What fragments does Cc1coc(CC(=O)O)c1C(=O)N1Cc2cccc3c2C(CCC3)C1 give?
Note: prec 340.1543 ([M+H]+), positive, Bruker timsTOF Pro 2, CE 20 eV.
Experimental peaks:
123.0445 354 C7H7O2+
139.0395 161 C7H7O3+
157.1016 55 C12H13+
167.0344 118 C8H7O4+
174.1283 493 C12H16N+
294.1495 215 C19H20NO2+
322.1447 288 C20H20NO3+
340.1550 999 C20H22NO4+
